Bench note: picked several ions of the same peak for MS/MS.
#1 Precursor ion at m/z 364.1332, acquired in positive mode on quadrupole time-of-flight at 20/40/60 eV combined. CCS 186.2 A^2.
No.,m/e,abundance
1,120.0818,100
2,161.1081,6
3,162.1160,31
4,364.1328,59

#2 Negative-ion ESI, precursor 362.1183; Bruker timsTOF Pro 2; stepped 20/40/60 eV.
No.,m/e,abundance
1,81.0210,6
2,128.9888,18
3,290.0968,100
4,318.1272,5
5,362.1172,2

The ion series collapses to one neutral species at 363.1259 from 364.1332 as [M+H]+; 363.1256 from 362.1183 as [M-H]-.
Formula: C17H21N3O4S
Fragments: from the [M-H]- precursor, 318.1272 C16H20N3O2S-, 290.0968 C14H16N3O2S-, 128.9888 C4H3NO2S-
Smiles: CCn1cc(S(=O)(=O)N2CCN(c3ccccc3)CC2)cc1C(=O)O
